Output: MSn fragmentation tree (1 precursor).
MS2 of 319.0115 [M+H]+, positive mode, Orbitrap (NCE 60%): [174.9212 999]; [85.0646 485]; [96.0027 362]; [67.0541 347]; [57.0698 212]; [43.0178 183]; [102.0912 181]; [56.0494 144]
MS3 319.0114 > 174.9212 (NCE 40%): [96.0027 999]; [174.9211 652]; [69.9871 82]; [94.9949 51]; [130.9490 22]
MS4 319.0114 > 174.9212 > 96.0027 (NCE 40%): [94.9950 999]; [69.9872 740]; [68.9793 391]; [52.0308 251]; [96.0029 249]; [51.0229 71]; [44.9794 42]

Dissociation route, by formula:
C11H16BrN2O2S+ -(C6H12N2O2)-> C5H4BrS+ -(Br)-> C5H4S+
formula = C11H15BrN2O2S
smiles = O=C(NCc1ccc(Br)s1)NCC1CCCO1
